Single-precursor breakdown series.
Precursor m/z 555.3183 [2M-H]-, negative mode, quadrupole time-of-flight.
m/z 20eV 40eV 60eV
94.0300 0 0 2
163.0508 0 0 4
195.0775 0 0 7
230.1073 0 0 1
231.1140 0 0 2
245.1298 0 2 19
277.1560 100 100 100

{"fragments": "277.1560 C15H21N2O3-, 245.1298 C14H17N2O2-", "formula": "C15H22N2O3", "smiles": "COCCN(C(=O)c1cncc(O)c1)C1CCC(C)C1", "name": "5-hydroxy-N-(2-methoxyethyl)-N-(3-methylcyclopentyl)pyridine-3-carboxamide"}
